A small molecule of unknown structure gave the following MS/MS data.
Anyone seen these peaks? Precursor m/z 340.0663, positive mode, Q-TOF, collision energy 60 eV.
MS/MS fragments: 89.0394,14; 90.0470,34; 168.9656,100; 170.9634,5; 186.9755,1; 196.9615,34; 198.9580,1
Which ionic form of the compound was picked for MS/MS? [M+H]+
Best-fit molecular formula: C14H18BrN3O2
What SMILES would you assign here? C(=O)(c1cc(C)cc(Br)c1)N1CCCN(C(N)=O)CC1
